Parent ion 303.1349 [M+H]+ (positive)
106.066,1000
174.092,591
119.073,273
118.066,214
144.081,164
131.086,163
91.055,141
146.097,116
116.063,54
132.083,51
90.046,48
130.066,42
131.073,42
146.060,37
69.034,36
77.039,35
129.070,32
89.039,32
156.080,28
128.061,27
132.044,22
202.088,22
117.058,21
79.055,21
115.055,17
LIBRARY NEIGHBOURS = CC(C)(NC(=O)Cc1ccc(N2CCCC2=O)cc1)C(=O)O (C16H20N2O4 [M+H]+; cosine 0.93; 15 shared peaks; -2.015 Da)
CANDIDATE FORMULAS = C13H19FN2O5 (-0.6 ppm), C16H18N2O4 (+3.2 ppm), C11H24FO6P (-6.1 ppm), C16H19ClN4 (-7.3 ppm), C15H21F2O2P (+9.6 ppm); 40 CHNOPSFCl formulas within 10 ppm
FORMULA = C16H18N2O4
SMILES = O=C(Cc1ccc(N2CCCC2=O)cc1)NC1(C(=O)O)CC1
INSTRUMENT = Bruker timsTOF Pro 2
COLLISION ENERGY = 60 eV
CCS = 165.2
